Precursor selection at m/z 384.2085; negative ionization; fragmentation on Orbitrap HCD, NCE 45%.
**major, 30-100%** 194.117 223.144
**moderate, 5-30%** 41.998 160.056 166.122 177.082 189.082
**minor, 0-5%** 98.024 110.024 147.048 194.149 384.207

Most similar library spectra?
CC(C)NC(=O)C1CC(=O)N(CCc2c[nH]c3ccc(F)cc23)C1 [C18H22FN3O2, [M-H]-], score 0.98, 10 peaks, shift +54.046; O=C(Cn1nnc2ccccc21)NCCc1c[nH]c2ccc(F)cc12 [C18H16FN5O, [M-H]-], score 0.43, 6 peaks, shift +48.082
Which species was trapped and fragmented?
[M-H]-
Which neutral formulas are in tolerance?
C19H32ClF4N (-0.4 ppm), C22H28FN3O2 (-2.0 ppm), C16H36ClN3O3S (-2.1 ppm), C17H31F4N3S (-4.4 ppm); 28 CHNOPSFCl formulas within 5 ppm
Elemental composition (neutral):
C22H28FN3O2
Precursor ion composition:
C22H27FN3O2-
Key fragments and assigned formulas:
223.144 C12H19N2O2-, 194.117 C11H16NO2-, 166.122 C10H16NO-, 160.056 C10H7FN-, 41.998 CNO-
Class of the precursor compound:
Indoles
What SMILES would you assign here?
O=C(NC1CCCCCC1)C1CC(=O)N(CCc2c[nH]c3ccc(F)cc23)C1
